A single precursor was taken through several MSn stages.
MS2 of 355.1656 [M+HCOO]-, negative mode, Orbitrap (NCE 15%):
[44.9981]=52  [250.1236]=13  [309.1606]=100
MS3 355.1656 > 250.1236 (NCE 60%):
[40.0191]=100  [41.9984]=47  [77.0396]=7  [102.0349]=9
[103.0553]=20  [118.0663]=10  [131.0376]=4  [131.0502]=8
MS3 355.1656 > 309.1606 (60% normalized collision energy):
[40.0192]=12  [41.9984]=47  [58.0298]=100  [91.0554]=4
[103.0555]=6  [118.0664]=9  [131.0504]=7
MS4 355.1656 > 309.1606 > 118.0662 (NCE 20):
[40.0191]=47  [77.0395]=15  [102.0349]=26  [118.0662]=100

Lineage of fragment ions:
C20H23N2O4- -(C3H7NO3)-> C17H16NO-
C20H23N2O4- -(CH2O2)-> C19H21N2O2- -(C11H13NO2)-> C8H8N-
Formula	C19H22N2O2
Smiles	CC(=O)NC(Cc1ccccc1)C(=O)NC(C)c1ccccc1
